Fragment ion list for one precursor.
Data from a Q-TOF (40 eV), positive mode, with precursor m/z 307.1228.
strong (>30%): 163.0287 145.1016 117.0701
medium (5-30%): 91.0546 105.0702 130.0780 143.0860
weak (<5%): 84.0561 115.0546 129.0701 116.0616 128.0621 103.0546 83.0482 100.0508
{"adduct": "[M+H]+", "precursor_ion": "C14H19N4O2S+", "formula": "C14H18N4O2S", "smiles": "Cn1nncc1S(=O)(=O)NCC1CCCc2ccccc21"}
